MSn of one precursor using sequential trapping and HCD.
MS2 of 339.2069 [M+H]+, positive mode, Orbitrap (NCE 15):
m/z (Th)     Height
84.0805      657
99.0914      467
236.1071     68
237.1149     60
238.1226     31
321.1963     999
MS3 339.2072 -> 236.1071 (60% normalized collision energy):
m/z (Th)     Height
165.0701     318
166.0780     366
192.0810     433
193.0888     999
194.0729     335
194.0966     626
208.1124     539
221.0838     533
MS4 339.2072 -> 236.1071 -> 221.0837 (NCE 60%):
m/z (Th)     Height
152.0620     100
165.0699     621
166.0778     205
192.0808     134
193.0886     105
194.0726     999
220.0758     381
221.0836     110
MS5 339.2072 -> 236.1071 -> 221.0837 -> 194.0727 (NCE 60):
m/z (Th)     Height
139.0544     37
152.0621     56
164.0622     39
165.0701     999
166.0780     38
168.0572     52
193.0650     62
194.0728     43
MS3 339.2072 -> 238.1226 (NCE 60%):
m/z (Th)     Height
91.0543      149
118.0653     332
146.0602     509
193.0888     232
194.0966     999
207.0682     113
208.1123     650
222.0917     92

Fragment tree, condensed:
C21H27N2O2+ -(C5H13NO)-> C16H14NO+ -(CH3)-> C15H11NO+ -(CHN)-> C14H10O+
C21H27N2O2+ -(C5H11NO)-> C16H16NO+
- Neutral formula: C21H26N2O2
- Chemical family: Benzenoids > Benzene and substituted derivatives > Diphenylmethanes
- Resolved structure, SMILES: Cc1cccc(C(O)(C(=O)NN2CCCCC2)c2cccc(C)c2)c1
